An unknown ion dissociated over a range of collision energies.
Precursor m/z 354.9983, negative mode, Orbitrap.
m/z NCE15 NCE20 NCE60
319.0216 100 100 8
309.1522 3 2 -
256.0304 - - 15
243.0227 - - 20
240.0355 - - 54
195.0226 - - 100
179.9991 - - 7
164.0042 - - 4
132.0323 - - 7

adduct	[M+Cl]-
fragments	319.0216 C14H11N2O3S2-; 240.0355 C13H8N2OS-
formula	C14H12N2O3S2
smiles	CS(=O)(=O)c1ccc(Nc2nc(-c3ccoc3)cs2)cc1
